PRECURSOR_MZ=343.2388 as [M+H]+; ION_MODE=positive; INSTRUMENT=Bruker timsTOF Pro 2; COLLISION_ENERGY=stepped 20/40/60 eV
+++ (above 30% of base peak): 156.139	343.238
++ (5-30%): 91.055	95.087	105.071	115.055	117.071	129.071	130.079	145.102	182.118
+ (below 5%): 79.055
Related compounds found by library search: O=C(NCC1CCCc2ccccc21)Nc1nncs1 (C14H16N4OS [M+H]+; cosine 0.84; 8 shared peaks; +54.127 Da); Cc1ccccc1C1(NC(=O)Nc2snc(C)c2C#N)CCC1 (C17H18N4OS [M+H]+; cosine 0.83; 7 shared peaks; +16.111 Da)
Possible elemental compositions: C21H30N2O2 (+2.3 ppm), C11H28F2N8O2 (+3.5 ppm), C18H34N2O2S (-7.5 ppm); 21 CHNOPSFCl formulas within 10 ppm
Molecular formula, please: C21H30N2O2
Which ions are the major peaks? 156.139 C9H18NO+, 145.102 C11H13+, 105.071 C8H9+
Any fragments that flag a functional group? 91.055 = benzyl/tropylium
Please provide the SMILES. C1CCC1C1(COC)CN(C(=O)NC2CC(c3ccccc3C)C2)C1
So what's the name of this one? 3-cyclobutyl-3-(methoxymethyl)-N-[(1r,3r)-3-(2-methylphenyl)cyclobutyl]azetidine-1-carboxamide
